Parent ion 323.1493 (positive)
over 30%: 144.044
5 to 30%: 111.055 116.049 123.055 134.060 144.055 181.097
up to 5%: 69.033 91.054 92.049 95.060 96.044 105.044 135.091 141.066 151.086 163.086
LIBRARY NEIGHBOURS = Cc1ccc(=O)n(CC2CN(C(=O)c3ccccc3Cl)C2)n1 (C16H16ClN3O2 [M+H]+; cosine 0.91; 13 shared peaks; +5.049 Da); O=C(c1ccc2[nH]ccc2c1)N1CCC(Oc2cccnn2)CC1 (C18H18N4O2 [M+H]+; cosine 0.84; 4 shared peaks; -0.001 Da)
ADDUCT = [M+H]+
NEUTRAL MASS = 322.1430
CANDIDATE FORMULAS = C15H22ClF3N2 (-1.0 ppm), C18H18N4O2 (-3.0 ppm), C9H20FN8O2P (-3.3 ppm), C10H20ClFN8O (-3.8 ppm); 19 CHNOPSFCl formulas within 5 ppm
FORMULA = C18H18N4O2
FRAGMENTS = 144.055 C8H6N3+, 144.044 C9H6NO+, 134.060 C8H8NO+, 123.055 C6H7N2O+, 116.049 C8H6N+, 111.055 C5H7N2O+
SMILES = c12cc[nH]c1cc(C(=O)N1CC(Cn3nc(C)ccc3=O)C1)cc2
INSTRUMENT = Orbitrap ID-X
COLLISION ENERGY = 60% (normalized)
